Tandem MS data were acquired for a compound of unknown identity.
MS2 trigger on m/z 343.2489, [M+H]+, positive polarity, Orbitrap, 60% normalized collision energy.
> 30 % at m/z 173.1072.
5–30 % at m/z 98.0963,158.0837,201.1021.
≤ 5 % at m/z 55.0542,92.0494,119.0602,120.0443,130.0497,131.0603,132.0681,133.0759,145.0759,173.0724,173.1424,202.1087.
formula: C20H30N4O
smiles: CN(C)CC1CCN(C(=O)C(C)(C)Cc2nc3ccccc3[nH]2)CC1
